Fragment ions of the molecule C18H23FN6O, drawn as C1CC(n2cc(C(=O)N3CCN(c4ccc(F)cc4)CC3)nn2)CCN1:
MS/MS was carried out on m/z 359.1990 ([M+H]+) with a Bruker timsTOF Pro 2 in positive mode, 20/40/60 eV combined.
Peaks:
  peak_mz Abundance       ion
  84.0816       100   C5H10N+
 181.1142        62 C10H14FN2+
 359.1995        41 C18H24FN6O+
 276.1264        23 C13H15FN5O+
  82.0659        22    C5H8N+
 138.0719        13   C8H9FN+
 151.0868        13
 153.1027         5
 179.0998         4 C10H12FN2+
 150.0725         3   C9H9FN+
 248.1196         3
 177.0821         2 C10H10FN2+
